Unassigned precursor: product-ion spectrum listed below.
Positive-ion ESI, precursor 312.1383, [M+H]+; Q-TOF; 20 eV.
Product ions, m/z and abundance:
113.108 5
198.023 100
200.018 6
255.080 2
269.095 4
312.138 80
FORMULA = C14H21N3O3S
SMILES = CC1CN(C)CCN1C(=O)c1cc(S(N)(=O)=O)ccc1C
